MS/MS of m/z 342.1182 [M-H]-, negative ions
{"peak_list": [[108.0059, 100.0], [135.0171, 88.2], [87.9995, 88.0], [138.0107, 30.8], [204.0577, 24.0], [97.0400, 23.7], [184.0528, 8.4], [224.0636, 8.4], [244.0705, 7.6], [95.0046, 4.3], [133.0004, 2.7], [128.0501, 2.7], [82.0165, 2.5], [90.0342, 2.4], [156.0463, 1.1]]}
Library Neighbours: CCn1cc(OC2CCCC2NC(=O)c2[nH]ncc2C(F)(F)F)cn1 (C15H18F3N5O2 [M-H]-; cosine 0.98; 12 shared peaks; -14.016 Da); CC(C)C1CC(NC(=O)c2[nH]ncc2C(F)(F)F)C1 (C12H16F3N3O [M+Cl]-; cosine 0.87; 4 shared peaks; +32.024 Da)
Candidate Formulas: C14H16F3N5O2 (-0.4 ppm), C10H22ClN5O6 (-1.1 ppm), C17H15F2N5O (+2.9 ppm), C9H19F6N5S (-3.1 ppm), C10H20F2N5O4P (+9.8 ppm); 57 CHNOPSFCl formulas within 10 ppm
Formula: C14H16F3N5O2
Groups: amide, pyrazole, trifluoromethyl
Smiles: Cn1cc(OC2CCCC2NC(=O)c2[nH]ncc2C(F)(F)F)cn1
Instrument: Bruker timsTOF Pro 2
Collision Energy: 40 eV
Ccs: 172.3
